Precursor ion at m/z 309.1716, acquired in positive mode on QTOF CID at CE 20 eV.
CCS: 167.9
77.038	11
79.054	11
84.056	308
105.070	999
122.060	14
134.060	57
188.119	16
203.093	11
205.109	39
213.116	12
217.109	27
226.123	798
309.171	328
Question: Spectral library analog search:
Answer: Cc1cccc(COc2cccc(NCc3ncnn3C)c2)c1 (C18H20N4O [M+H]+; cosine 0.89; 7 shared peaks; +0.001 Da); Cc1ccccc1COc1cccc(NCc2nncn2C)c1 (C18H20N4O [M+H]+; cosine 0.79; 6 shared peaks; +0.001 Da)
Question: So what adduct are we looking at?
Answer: [M+H]+
Question: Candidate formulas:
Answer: C15H29FOS2 (-0.2 ppm), C18H20N4O (+2.0 ppm), C8H18F2N10O (+3.3 ppm), C10H24N6O3S (+4.1 ppm); 25 CHNOPSFCl formulas within 10 ppm
Question: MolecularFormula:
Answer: C18H20N4O
Question: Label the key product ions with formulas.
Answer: 226.123 C15H16NO+, 205.109 C10H13N4O+, 134.060 C8H8NO+, 105.070 C8H9+, 84.056 C3H6N3+
Question: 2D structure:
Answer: Cc1ccccc1COc1cccc(NCc2ncnn2C)c1
